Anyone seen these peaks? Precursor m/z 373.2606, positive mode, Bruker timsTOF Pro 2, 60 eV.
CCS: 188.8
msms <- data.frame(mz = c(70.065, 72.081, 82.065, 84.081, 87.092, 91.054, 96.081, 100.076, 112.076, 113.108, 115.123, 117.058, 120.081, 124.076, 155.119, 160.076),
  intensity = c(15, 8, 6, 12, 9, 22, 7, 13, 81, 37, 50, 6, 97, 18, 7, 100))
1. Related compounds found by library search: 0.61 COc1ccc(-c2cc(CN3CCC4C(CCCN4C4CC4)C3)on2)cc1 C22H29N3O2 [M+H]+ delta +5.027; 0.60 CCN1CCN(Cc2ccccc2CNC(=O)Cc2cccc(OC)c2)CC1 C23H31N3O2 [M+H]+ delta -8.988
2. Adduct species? [M+H]+
3. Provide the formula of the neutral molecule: C21H32N4O2
4. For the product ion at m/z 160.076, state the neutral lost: C11H23N3O
5. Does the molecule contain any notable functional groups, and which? amide; tertiary amine; aniline nitrogen; benzene ring; pyrrolidine
6. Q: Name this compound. 3-[(2-methylphenyl)amino]-1-{4-[2-oxo-2-(pyrrolidin-1-yl)ethyl]-1,4-diazepan-1-yl}propan-1-one
7. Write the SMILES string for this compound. Cc1ccccc1NCCC(=O)N1CCCN(CC(=O)N2CCCC2)CC1
